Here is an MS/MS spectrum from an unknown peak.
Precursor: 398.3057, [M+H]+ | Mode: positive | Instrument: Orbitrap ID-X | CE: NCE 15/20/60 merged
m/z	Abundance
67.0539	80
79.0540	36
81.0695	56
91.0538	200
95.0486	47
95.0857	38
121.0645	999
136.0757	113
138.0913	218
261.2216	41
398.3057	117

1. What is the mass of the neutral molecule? 397.2981
2. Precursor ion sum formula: C26H40NO2+
3. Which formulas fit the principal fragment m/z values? 261.2216 C18H29O+; 138.0913 C8H12NO+; 136.0757 C8H10NO+; 121.0645 C8H9O+; 95.0486 C6H7O+; 91.0538 C7H7+; 81.0695 C6H9+; 67.0539 C5H7+
4. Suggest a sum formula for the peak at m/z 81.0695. C6H9+
5. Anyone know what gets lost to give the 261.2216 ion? C8H11NO
6. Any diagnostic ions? 91.0538 = benzyl/tropylium
7. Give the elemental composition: C26H39NO2
8. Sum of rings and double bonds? 8
9. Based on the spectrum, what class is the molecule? Benzenoids > Phenol ethers
10. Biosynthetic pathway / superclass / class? Fatty acids > Fatty amides > N-acyl amines
11. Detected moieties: amide; methoxy; benzene ring; long alkyl chain
12. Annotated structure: CCC=CCC=CCC=CCCCCCCCC(=O)NCc1cccc(OC)c1
13. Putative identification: FZ9FWW7N2Q
14. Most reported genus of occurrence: Lepidium
